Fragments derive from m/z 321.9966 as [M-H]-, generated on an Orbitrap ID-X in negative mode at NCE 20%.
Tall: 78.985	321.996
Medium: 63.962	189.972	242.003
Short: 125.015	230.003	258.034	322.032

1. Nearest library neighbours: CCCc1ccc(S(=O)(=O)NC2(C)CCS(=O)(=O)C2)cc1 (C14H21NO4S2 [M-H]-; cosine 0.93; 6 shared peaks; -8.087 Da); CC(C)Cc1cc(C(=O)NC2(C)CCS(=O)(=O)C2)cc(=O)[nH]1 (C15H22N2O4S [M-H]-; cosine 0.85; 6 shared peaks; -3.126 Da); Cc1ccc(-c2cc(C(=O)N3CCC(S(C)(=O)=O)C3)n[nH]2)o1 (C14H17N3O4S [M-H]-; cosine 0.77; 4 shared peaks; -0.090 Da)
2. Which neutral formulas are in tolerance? C11H11ClFNO5S (+2.6 ppm), C14H11Cl2N3S (-3.7 ppm), C11H14ClNO4S2 (-4.3 ppm); 39 CHNOPSFCl formulas within 5 ppm
3. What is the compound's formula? C11H14ClNO4S2
4. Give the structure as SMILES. CC1(NS(=O)(=O)c2ccc(Cl)cc2)CCS(=O)(=O)C1
